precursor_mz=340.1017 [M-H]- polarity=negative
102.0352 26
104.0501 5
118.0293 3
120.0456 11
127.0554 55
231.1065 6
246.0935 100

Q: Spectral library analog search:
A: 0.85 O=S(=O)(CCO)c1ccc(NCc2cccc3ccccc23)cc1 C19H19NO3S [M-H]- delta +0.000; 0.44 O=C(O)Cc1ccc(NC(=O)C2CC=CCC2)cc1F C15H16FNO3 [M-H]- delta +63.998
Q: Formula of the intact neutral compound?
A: C19H19NO3S
Q: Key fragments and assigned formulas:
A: 127.0554 C10H7-; 104.0501 C7H6N-; 102.0352 C7H4N-
Q: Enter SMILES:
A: O=S(=O)(CCO)c1ccc(NCc2ccc3ccccc3c2)cc1
Q: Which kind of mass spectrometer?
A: Bruker timsTOF Pro 2
Q: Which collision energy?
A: 60 eV
Q: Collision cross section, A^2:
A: 187.4
